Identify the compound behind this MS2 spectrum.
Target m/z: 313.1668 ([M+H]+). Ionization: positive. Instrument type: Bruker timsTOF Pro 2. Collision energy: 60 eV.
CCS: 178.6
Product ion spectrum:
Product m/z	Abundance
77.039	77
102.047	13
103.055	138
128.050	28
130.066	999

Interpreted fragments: 130.066 C9H8N+; 77.039 C6H5+. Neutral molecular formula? C17H20N4O2. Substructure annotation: tertiary amine, benzene ring, indole, morpholine. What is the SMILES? [nH]1ccc2c(CN3CC(C)OC(c4nc(C)no4)C3)cccc12.
